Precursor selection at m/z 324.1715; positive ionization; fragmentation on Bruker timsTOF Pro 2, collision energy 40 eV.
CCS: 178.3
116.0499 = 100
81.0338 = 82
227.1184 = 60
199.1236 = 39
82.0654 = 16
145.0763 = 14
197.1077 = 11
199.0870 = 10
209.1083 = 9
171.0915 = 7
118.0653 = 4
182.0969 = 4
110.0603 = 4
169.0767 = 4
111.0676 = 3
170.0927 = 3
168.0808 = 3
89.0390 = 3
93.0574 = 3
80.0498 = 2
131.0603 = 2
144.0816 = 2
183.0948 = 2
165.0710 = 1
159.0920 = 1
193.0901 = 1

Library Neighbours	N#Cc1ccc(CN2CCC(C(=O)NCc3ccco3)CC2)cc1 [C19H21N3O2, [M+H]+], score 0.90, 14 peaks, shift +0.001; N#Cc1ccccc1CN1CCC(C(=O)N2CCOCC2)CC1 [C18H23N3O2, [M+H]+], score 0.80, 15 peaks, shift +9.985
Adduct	[M+H]+
Candidate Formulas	C19H21N3O2 (+2.6 ppm), C15H27ClFNO3 (-6.6 ppm), C12H26N3O5P (+10.0 ppm); 29 CHNOPSFCl formulas within 10 ppm
Formula	C19H21N3O2
Fragments	227.1184 C14H15N2O+, 199.1236 C13H15N2+, 116.0499 C8H6N+, 82.0654 C5H8N+, 81.0338 C5H5O+
Smiles	N#Cc1ccccc1CN1CCC(C(=O)NCc2ccco2)CC1
